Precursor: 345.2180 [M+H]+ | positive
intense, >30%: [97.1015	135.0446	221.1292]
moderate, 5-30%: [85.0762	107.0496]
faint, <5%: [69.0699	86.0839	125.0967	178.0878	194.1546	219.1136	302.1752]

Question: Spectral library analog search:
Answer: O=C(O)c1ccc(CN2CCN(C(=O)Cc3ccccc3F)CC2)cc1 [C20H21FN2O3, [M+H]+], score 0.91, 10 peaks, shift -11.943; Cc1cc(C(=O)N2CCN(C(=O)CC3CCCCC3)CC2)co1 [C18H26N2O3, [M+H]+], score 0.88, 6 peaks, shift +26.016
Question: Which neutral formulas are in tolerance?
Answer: C20H28N2O3 (+2.1 ppm), C18H30F2N2S (+2.8 ppm), C19H33ClO3 (-3.2 ppm), C18H25FN6 (-5.1 ppm); 27 CHNOPSFCl formulas within 10 ppm
Question: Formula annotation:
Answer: C20H28N2O3
Question: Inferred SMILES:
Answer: O=C(O)c1ccc(CN2CCN(C(=O)CC3CCCCC3)CC2)cc1
Question: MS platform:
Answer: Bruker timsTOF Pro 2
Question: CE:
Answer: 40 eV
Question: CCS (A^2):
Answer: 198.3
